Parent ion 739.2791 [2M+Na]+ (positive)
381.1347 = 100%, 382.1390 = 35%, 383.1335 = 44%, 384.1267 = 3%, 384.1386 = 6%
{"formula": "C20H23ClN2O2", "instrument": "Bruker timsTOF Pro 2", "collision_energy": "stepped 20/40/60 eV", "ccs": "275.6"}
